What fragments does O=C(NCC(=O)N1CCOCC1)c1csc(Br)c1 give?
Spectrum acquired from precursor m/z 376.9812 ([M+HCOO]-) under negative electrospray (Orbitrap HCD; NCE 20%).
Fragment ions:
# dominant (>30%)
330.9760 [C11H12BrN2O3S-]
# intermediate (5-30%)
44.9977,78.9183 [Br-],243.9074 [C7H3BrNO2S-]
# minor (<5%)
169.0612 [C7H9N2O3-],251.0494 [C11H11N2O3S-],292.9834
